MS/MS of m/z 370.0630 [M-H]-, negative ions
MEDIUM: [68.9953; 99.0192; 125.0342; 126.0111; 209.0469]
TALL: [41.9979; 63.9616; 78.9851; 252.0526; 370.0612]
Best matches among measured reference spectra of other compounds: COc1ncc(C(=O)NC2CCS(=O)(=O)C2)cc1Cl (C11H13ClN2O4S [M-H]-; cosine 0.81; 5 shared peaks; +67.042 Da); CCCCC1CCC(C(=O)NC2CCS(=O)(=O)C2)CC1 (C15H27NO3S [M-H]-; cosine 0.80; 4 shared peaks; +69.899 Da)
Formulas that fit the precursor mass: C10H16Cl2F5N5 (0.0 ppm), C15H18ClN3O4S (-1.0 ppm), C14H10FN9OS (-2.8 ppm), C16H14ClN7S (-4.6 ppm); 75 CHNOPSFCl formulas within 5 ppm
Molecular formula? C15H18ClN3O4S
Composition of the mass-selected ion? C15H17ClN3O4S-
Major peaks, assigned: 126.0111 C6H5ClN-; 41.9979 CNO-
Identify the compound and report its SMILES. O=C(CN1CCN(c2cccc(Cl)c2)C1=O)NC1CCS(=O)(=O)C1
Instrument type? Orbitrap ID-X
Collision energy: merged NCE 20/30/60
